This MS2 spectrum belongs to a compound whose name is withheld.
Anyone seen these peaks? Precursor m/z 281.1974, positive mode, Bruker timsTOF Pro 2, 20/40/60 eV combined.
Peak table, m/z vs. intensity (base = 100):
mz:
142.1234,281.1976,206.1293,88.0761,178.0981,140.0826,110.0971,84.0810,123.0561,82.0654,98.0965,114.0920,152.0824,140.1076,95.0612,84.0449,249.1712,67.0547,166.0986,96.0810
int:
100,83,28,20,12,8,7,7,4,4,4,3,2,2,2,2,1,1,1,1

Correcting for [M+H]+, the parent compound comes out at 281.1974 - 1.0073 = 280.1901 Da.
7 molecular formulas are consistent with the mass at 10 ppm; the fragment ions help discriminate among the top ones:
C14H24N4O2 +0.7 ppm, 100%
C12H29N2O3P -5.2 ppm, 83%
C12H23F3N4 +9.4 ppm, 96%
m/z 123.0561 fits C14H24N4O2 (as C6H7N2O+) and rules out C12H23F3N4.
Note: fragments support C14H24N4O2 best. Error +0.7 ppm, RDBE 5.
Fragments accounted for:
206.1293 C11H16N3O+, loss of C3H9NO
178.0981 C9H12N3O+, loss of C5H13NO
142.1234 C8H16NO+, loss of C6H9N3O
140.0826 C6H10N3O+, loss of C8H15NO
123.0561 C6H7N2O+, loss of C8H18N2O
110.0971 C7H12N+, loss of C7H13N3O2
88.0761 C4H10NO+, loss of C10H15N3O
84.0810 C5H10N+, loss of C9H15N3O2; tetrahydropyridinium (piperidine type)
82.0654 C5H8N+, loss of C9H17N3O2
Fragments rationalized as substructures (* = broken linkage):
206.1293 *CCC(CC*)Nc1nc(C)cc(OC)n1
142.1234 *C1CCN(CCOC)CC1
140.0826 *Nc1nc(C)cc(OC)n1
123.0561 *c1nc(C)cc(OC)n1
Solution: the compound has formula C14H24N4O2 and SMILES COCCN1CCC(Nc2nc(C)cc(OC)n2)CC1.
